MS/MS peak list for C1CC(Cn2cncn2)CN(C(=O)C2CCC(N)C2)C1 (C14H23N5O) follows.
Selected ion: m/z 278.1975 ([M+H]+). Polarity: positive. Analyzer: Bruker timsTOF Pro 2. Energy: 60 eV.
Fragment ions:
98.0972	100	C6H12N+
67.0552	42	C5H7+
84.0815	20	C5H10N+
112.0764	15	C6H10NO+
65.0395	9	C5H5+
167.1306	8	C8H15N4+
69.0707	8	C5H9+
81.0711	8	C6H9+
